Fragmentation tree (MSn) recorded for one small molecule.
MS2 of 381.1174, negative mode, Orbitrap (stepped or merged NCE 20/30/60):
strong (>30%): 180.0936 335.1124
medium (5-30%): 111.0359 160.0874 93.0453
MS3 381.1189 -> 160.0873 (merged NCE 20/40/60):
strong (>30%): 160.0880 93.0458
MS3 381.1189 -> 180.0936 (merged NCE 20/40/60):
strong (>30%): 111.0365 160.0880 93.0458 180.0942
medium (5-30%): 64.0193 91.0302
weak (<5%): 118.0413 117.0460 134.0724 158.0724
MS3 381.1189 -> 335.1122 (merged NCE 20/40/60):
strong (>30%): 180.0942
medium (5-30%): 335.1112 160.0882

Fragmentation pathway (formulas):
C17H16F3N4O3- -(C8H6F3NO3)-> C9H10N3-
C17H16F3N4O3- -(C8H5F2NO3)-> C9H11FN3-
C17H16F3N4O3- -(CH2O2)-> C16H14F3N4O-
{"adduct": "[M+HCOO]-", "formula": "C16H15F3N4O", "smiles": "O=C(Nc1cc(F)cc(F)c1)N1CCN(c2ncccc2F)CC1"}
